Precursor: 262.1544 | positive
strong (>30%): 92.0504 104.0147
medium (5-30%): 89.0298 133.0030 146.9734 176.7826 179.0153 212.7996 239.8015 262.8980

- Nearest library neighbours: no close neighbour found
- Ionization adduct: [M+H]+
- Candidate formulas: C9H20ClN7 (+1.0 ppm), C14H19N3O2 (-2.3 ppm), C11H20FN3O3 (-6.7 ppm); 10 CHNOPSFCl formulas within 10 ppm
- Deduce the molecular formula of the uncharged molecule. C14H19N3O2
- Identify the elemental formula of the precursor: C14H20N3O2+
- Detected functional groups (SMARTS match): amide; pyridine
- What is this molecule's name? N2-methyl-N2-[1-(1-methylcyclopropyl)ethyl]pyridine-2,6-dicarboxamide
- Identify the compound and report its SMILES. CC(N(C)C(=O)c1cccc(C(N)=O)n1)C1(C)CC1
- Which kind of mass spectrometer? Bruker timsTOF Pro 2
- Collision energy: 40 eV
- CCS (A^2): 158.0
